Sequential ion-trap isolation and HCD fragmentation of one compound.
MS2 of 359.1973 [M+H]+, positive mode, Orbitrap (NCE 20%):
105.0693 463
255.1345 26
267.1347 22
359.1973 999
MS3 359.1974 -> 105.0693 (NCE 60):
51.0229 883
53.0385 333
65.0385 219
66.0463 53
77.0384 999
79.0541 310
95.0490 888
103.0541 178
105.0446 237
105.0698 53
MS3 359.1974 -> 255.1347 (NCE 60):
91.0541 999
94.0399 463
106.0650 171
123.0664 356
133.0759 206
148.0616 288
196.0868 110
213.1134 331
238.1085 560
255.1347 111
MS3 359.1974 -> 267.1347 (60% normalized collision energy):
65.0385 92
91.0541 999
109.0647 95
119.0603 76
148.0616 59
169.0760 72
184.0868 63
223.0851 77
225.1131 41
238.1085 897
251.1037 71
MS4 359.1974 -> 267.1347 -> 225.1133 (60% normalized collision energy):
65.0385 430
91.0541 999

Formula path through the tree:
C21H23N6+ -(C13H14N6)-> C8H9+
C21H23N6+ -(C8H8)-> C13H15N6+
C21H23N6+ -(C7H8)-> C14H15N6+ -(CH2N2)-> C13H13N4+
{"formula": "C21H22N6", "smiles": "Cc1ccc(CNc2nc(Nc3ccc(C)cc3)c3cnn(C)c3n2)cc1", "name": "1-methyl-N~6~-(4-methylbenzyl)-N~4~-(4-methylphenyl)-1H-pyrazolo(3,4-d)pyrimidine-4,6-diamine"}
